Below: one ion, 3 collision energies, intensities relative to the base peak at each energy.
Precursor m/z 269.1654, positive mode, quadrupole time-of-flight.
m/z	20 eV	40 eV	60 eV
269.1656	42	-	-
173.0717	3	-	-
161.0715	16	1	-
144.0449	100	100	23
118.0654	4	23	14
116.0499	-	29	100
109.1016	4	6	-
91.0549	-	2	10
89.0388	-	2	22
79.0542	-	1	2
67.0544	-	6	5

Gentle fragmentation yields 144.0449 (C9H6NO+) as the main ion, while stronger fragmentation makes 116.0499 (C8H6N+) the main ion.
adduct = [M+H]+
fragments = 161.0715 C9H9N2O+; 144.0449 C9H6NO+; 118.0654 C8H8N+; 116.0499 C8H6N+; 91.0549 C7H7+
formula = C17H20N2O
smiles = c12cc[nH]c1cc(C(=O)NC1CC13CCCCC3)cc2
